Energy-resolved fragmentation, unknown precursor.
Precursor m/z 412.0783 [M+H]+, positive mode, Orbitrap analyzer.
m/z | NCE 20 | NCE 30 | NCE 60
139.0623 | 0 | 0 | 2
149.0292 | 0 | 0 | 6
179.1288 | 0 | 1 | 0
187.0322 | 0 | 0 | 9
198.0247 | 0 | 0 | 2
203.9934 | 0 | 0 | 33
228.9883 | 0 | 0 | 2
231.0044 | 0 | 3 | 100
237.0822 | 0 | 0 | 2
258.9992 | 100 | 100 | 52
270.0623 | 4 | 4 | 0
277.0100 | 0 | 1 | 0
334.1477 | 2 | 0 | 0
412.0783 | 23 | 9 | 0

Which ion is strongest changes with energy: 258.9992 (C12H7N2OS2+) at the low end, 231.0044 (C11H7N2S2+) at the high end.
- Annotate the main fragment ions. 258.9992 C12H7N2OS2+, 231.0044 C11H7N2S2+
- what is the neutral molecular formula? C20H17N3O3S2
- SMILES: COc1ccc(OC)c(NC(=O)c2sc3nc(-c4cccs4)ccc3c2N)c1
